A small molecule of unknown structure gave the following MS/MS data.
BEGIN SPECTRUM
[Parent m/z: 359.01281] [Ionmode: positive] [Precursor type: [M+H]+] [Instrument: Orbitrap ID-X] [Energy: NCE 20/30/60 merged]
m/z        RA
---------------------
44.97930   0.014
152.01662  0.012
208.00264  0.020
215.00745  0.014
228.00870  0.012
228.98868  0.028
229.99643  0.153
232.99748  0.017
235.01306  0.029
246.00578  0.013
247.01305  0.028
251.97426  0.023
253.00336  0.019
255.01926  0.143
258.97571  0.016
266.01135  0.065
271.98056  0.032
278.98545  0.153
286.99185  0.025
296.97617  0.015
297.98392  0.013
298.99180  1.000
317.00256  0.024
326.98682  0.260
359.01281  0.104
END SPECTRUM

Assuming [M+H]+, what neutral mass results? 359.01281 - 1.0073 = 358.0055 Da.
A 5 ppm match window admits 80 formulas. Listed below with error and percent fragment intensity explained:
C14H9F3N2O2S2 -0.6 ppm, 100%
C11H8ClFN6O3S +1.2 ppm, 99%
C10H6F4N2O8 -1.4 ppm, 96%
C10H8FN6O4PS +1.7 ppm, 99%
Tied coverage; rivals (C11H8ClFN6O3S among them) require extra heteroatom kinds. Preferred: C14H9F3N2O2S2, -0.6 ppm, RDBE 10.
Annotated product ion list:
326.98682 C13H6F3N2OS2+, loss of methanol (CH4O)
298.99180 C12H6F3N2S2+, loss of C2H4O2
278.98545 C12H5F2N2S2+, loss of C2H5FO2
271.98056 C11H5F3NS2+, loss of C3H5NO2
229.99643 C11H6N2S2+, loss of C3H4F3O2
Answer: methyl 3-cyano-2-[(2-thienylmethyl)sulfanyl]-6-(trifluoromethyl)isonicotinate; C14H9F3N2O2S2; COC(=O)c1cc(C(F)(F)F)nc(SCc2cccs2)c1C#N
